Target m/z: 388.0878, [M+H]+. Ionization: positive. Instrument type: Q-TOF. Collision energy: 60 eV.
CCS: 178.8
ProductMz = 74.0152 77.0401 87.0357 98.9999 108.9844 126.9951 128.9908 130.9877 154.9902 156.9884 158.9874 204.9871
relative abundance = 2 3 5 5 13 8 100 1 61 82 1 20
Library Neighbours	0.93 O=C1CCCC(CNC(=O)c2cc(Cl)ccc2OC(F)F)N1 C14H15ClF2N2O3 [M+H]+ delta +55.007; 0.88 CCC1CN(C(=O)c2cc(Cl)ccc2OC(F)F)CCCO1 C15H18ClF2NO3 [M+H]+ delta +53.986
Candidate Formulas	C16H16ClF2N3O4 (+2.0 ppm), C16H16ClF6NO (-5.0 ppm), C13H15F5N3O3P (+8.8 ppm); 163 CHNOPSFCl formulas within 10 ppm
Formula	C16H16ClF2N3O4
Smiles	COC1CC(c2nc(C)no2)N(C(=O)c2cc(Cl)ccc2OC(F)F)C1
